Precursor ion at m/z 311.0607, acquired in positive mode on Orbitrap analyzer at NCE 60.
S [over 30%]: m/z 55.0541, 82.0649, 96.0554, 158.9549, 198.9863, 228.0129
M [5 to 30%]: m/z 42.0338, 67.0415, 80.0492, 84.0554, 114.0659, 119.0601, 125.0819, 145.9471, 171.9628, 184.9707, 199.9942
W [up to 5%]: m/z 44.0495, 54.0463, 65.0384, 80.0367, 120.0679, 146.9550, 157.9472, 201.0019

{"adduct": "[M+H]+", "formula": "C11H15BrN6", "smiles": "Cn1ncnc1CN1CC(Cn2cc(Br)cn2)C1"}
